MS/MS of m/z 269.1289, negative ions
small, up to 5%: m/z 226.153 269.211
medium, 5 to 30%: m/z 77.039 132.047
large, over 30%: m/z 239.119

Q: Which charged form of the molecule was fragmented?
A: [M-H]-
Q: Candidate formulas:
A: C13H22ClF3 (-0.1 ppm), C16H18N2O2 (-2.4 ppm), C14H17F3N2 (+6.6 ppm), C13H19FN2O3 (-6.6 ppm), C14H23O3P (-8.5 ppm); 20 CHNOPSFCl formulas within 10 ppm
Q: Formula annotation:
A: C16H18N2O2
Q: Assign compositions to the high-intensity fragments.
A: 239.119 C15H15N2O-; 132.047 C8H6NO-; 77.039 C6H5-
Q: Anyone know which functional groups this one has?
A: amide, alcohol, benzene ring, pyridine
Q: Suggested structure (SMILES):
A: O=C(CCc1ccncc1)NC(CO)c1ccccc1
Q: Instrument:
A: Bruker timsTOF Pro 2
Q: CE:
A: 20/40 eV combined
Q: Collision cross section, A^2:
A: 167.5
